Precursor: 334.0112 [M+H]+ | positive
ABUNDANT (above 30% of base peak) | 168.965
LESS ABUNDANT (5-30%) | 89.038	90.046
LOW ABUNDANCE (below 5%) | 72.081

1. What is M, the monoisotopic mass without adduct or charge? 333.0034
2. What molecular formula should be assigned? C12H16BrNO3S
3. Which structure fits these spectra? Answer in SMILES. O=S(=O)(CC(=O)N(C)CC)Cc1ccc(Br)cc1
4. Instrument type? Orbitrap ID-X
5. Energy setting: NCE 60
